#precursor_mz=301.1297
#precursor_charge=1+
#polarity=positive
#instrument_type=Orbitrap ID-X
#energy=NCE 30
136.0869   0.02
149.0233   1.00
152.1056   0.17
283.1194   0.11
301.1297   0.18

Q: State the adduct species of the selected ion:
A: [M+H]+
Q: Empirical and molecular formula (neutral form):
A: C15H16N4O3
Q: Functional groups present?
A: amide; aniline nitrogen; benzene ring; pyrimidine
Q: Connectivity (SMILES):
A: CN(C)c1nccc(CNC(=O)c2ccc3c(c2)OCO3)n1
